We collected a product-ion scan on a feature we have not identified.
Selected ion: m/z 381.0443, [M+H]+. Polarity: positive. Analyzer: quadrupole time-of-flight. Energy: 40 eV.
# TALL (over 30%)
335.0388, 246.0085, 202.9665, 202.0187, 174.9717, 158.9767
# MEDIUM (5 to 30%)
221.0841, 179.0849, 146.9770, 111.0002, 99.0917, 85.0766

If [M+H]+ is correct, the neutral compound is 381.0443 - 1.0073 = 380.0370 Da.
Mass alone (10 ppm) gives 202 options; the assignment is C14H18Cl2N2O4S, error +1.6 ppm, RDBE 6.
How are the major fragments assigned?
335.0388 C13H17Cl2N2O2S+, loss of formic acid (or H2O + CO) (CH2O2)
246.0085 C10H10Cl2NO2+, loss of C4H9NO2S
202.9665 C8H5Cl2O2+, loss of C6H14N2O2S
202.0187 C9H10Cl2N+, loss of C5H9NO4S
174.9717 C7H5Cl2O+, loss of C7H14N2O3S
158.9767 C7H5Cl2+, loss of C7H14N2O4S
146.9770 C6H5Cl2+, loss of C8H14N2O4S
Candidate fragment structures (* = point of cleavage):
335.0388 *C(c1cccc(Cl)c1Cl)N1CCN(S(C)(=O)=O)C(C)C1
202.9665 *C(C(=O)O)c1cccc(Cl)c1Cl
158.9767 *C(*)c1cccc(Cl)c1Cl
146.9770 *c1cccc(Cl)c1Cl
Record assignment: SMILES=CC1CN(C(C(=O)O)c2cccc(Cl)c2Cl)CCN1S(C)(=O)=O; formula=C14H18Cl2N2O4S
